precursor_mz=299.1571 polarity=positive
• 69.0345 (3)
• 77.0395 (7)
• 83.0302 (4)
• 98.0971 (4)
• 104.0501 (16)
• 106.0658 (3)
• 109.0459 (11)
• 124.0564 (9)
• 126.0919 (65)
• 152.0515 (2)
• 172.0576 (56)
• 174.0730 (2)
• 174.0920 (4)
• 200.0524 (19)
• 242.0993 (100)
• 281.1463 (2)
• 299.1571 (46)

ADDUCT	[M+H]+
FORMULA	C15H20F2N2O2
FRAGMENTS	242.0993 C12H14F2NO2+; 200.0524 C9H8F2NO2+; 172.0576 C8H8F2NO+; 126.0919 C7H12NO+; 98.0971 C6H12N+; 69.0345 C4H5O+
SMILES	CCC1NCCC1C(=O)Nc1ccc(C)c(OC(F)F)c1
INSTRUMENT	Bruker timsTOF Pro 2
COLLISION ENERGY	stepped 20/40/60 eV
CCS	167.7
